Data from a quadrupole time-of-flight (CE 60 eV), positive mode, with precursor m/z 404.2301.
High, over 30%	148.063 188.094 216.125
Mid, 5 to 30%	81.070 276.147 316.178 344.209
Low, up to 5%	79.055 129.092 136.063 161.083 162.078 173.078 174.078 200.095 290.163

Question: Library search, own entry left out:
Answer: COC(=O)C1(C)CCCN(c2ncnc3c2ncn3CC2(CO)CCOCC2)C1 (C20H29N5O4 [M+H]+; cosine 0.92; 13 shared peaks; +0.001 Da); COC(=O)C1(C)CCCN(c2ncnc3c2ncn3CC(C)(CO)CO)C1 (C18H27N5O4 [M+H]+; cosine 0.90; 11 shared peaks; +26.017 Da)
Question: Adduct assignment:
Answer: [M+H]+
Question: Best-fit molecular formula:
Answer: C20H29N5O4
Question: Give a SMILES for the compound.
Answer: COC(=O)C1(C)CCCN(c2ncnc3c2ncn3CC(CO)C2CCOC2)C1
